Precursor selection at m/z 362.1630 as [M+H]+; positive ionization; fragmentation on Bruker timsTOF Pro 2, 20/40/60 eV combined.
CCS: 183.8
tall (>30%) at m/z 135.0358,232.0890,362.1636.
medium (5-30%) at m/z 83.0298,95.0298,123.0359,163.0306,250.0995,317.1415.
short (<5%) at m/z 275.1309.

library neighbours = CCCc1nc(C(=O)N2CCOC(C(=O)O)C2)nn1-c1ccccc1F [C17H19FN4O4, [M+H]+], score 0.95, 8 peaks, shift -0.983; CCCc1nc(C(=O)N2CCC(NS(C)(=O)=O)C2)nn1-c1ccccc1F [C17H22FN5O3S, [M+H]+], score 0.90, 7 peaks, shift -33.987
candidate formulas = C19H24ClN3O2 (+0.1 ppm), C11H26Cl2FN7O (-0.7 ppm), C17H20FN5O3 (+2.0 ppm), C11H22F3N5O5 (-4.4 ppm), C9H25ClFN9OS (-5.0 ppm); 66 CHNOPSFCl formulas within 10 ppm
formula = C17H20FN5O3
smiles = CCCc1nc(C(=O)N2CCOC(C(N)=O)C2)nn1-c1ccccc1F
name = 4-[1-(2-fluorophenyl)-5-propyl-1H-1,2,4-triazole-3-carbonyl]morpholine-2-carboxamide
